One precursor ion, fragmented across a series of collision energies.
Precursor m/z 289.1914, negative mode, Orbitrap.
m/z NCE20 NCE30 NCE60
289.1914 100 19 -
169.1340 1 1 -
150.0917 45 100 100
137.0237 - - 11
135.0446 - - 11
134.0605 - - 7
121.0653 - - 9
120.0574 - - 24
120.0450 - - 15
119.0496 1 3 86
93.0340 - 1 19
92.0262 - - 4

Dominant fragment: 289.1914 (C17H25N2O2-) at low energy, 150.0917 (C9H12NO-) at high energy.
{"adduct": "[M-H]-", "formula": "C17H26N2O2", "smiles": "CC(c1cccc(O)c1)N(C)C(=O)NC1CCCCCC1"}
